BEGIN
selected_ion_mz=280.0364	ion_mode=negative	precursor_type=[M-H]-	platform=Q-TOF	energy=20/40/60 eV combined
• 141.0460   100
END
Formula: C12H9F2N3OS
Precursor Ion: C12H8F2N3OS-
Smiles: c12ccccc1[nH]cc2-c1nnc(SCC(F)F)o1
